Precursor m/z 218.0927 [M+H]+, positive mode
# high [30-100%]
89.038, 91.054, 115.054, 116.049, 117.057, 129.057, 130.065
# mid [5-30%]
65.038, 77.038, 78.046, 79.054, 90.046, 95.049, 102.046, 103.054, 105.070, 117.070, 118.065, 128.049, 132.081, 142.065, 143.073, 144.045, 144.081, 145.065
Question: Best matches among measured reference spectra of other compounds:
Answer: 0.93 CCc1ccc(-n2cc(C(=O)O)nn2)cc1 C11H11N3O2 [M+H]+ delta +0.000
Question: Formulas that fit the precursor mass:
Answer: C11H11N3O2 (+1.4 ppm), C6H14F3N3S (-2.9 ppm), C8H12FN3O3 (-3.9 ppm), C8H15ClF3N (+4.2 ppm)
Question: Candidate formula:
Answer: C11H11N3O2
Question: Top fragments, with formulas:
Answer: 105.070 C8H9+, 103.054 C8H7+, 91.054 C7H7+, 90.046 C7H6+, 89.038 C7H5+, 79.054 C6H7+, 78.046 C6H6+, 77.038 C6H5+
Question: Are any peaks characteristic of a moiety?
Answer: 91.054 = benzyl/tropylium; 77.038 = phenyl
Question: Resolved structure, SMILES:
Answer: CCc1ccccc1-n1cc(C(=O)O)nn1
Question: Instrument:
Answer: Orbitrap ID-X
Question: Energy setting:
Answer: NCE 60
